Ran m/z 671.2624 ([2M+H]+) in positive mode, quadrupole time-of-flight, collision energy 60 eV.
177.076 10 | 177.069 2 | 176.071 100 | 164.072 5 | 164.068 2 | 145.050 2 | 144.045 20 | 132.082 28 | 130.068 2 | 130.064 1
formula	C19H17N3O3
fragments	176.071 C10H10NO2+; 164.072 C9H10NO2+; 144.045 C9H6NO+; 132.082 C9H10N+
smiles	O=C(NCc1ccc(N2CCOC2=O)cc1)c1cc2ccccc2[nH]1
name	N-{[4-(2-oxo-1,3-oxazolidin-3-yl)phenyl]methyl}-1H-indole-2-carboxamide
